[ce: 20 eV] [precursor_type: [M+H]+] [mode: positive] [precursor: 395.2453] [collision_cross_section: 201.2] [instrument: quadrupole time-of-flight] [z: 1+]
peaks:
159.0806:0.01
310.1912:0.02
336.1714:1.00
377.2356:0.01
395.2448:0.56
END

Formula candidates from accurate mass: C14H32FN8O2P (+2.6 ppm), C23H30N4O2 (+2.9 ppm), C20H40ClO3P (-5.9 ppm), C18H30F4N4O (+6.2 ppm); 46 CHNOPSFCl formulas within 10 ppm. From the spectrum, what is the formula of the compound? C23H30N4O2. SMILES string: CC(C)NC(=O)c1cnn2c1CC(CNC(=O)c1ccc3c(c1)CCCC3)CC2.
